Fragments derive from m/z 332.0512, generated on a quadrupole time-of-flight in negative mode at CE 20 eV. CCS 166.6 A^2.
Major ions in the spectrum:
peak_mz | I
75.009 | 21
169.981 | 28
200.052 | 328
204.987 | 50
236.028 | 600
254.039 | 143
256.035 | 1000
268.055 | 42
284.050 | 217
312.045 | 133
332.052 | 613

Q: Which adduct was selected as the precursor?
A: [M-H]-
Q: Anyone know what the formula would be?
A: C14H14ClF2NO4
Q: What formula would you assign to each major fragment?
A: 284.050 C13H12ClFNO3-; 256.035 C12H9ClF2NO-; 236.028 C12H8ClFNO-
Q: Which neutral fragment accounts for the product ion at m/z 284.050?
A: CHFO
Q: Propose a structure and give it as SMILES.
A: COCC1(C(=O)O)CCCN1C(=O)c1ccc(F)c(Cl)c1F
